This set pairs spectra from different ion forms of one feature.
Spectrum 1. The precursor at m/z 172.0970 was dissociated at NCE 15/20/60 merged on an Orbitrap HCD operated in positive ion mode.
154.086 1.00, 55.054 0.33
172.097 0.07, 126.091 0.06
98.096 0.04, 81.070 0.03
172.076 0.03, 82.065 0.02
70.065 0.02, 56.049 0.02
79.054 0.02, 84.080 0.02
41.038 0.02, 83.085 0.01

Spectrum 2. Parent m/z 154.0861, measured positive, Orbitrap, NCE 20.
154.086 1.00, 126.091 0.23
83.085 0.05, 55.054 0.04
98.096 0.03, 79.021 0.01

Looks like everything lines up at 171.0897 from 172.0970 as [M+H]+; 171.0894 from 154.0861 as [M+H-H2O]+ neutral.
- what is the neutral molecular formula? C8H13NO3
- Note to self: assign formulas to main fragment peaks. from the [M+H-H2O]+ precursor, 126.091 C7H12NO+; 83.085 C6H11+; 55.054 C4H7+
- Molecular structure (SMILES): O=C(O)CC1CCCCNC1=O
- Common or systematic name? 2-(2-oxoazepan-3-yl)acetic acid
